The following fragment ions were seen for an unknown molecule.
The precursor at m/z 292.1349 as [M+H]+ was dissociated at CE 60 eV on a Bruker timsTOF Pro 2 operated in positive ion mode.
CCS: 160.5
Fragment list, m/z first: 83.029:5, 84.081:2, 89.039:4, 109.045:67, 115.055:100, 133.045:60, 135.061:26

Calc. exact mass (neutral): 291.1271. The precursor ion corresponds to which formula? C16H19FNO3+. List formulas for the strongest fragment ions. 133.045 C9H6F+; 115.055 C9H7+; 109.045 C7H6F+. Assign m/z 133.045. C9H6F+. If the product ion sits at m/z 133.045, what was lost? C7H13NO3. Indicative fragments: 109.045 = fluorobenzyl, 84.081 = tetrahydropyridinium (piperidine type). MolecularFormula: C16H18FNO3. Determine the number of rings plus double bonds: 8. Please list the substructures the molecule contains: carboxylic acid, amide, benzene ring, piperidine, aryl fluoride. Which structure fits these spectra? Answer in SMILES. O=C(O)C1CCCN(C(=O)C2(c3ccccc3F)CC2)C1.
